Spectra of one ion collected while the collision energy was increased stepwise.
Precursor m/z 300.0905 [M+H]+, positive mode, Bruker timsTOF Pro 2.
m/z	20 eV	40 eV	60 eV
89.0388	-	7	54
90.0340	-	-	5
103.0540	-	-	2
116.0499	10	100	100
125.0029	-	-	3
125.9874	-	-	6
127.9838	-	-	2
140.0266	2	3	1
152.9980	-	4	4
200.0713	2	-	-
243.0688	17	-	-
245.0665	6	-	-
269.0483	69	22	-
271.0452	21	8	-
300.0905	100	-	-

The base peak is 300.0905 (C16H15ClN3O+) when the collision energy is low and 116.0499 (C8H6N+) when it is high.
Formula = C16H14ClN3O
Smiles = C(Nc1ccc(C(=O)NC)c(Cl)c1)c1ccc(C#N)cc1
